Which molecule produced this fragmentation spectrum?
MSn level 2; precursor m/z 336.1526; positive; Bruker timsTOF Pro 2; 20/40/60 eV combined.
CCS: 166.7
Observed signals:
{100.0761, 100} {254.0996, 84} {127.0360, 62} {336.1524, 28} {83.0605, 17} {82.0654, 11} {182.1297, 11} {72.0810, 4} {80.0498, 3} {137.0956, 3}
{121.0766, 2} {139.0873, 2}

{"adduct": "[M+H]+", "neutral_mass": "335.1445", "precursor_ion": "C17H20F2N3O2+", "fragments": "254.0996 C13H14F2NO2+; 127.0360 C7H5F2+; 100.0761 C5H10NO+; 83.0605 C4H7N2+; 82.0654 C5H8N+; 80.0498 C5H6N+; 72.0810 C4H10N+", "diagnostic_ions": "100.0761 = methylene-morpholinium", "formula": "C17H19F2N3O2", "rdbe": "9", "groups": "amide; benzene ring; morpholine; pyrazole; aryl fluoride", "smiles": "Cn1cc(C2(C)CN(C(=O)Cc3cc(F)ccc3F)CCO2)cn1"}
